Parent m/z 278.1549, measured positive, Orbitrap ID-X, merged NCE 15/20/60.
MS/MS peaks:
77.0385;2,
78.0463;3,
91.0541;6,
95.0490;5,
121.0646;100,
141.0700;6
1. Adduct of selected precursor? [M+H]+
2. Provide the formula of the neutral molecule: C19H19NO
3. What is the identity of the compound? N-(4-Methoxybenzyl)-1-(naphthalen-1-yl)methanamine
4. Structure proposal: N(Cc1ccc(OC)cc1)Cc1cccc2ccccc12
